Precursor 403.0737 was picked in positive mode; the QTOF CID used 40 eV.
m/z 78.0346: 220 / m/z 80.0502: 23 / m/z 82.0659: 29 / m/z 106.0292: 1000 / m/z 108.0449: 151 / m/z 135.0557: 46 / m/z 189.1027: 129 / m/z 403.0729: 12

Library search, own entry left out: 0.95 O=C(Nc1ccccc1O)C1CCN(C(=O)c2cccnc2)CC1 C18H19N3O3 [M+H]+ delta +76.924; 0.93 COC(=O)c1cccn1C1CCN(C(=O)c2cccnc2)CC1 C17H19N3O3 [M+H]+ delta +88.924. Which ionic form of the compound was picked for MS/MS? [M+H]+. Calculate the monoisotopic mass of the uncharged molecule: 402.0650. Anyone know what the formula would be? C19H16Cl2N4O2. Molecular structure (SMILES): O=C(c1cccnc1)N1CCC(c2nc(-c3c(Cl)cccc3Cl)no2)CC1.
